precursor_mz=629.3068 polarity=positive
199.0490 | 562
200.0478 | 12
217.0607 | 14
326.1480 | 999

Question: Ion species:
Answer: [2M+Na]+
Question: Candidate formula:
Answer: C16H21N3O3
Question: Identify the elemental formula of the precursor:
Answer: C32H42N6NaO6+
Question: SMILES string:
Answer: Cn1nc(C(=O)N(CC(=O)O)CC(C)(C)C)c2ccccc21
Question: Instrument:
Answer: Bruker timsTOF Pro 2
Question: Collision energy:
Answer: stepped 20/40/60 eV
Question: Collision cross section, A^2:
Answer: 246.5
